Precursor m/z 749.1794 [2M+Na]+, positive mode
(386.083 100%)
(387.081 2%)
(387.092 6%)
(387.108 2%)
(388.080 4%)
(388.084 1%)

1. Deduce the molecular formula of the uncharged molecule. C18H18FNO4S
2. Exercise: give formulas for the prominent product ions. 386.083 C18H18FNNaO4S+
3. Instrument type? Bruker timsTOF Pro 2
4. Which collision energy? 40 eV
5. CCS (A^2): 257.7
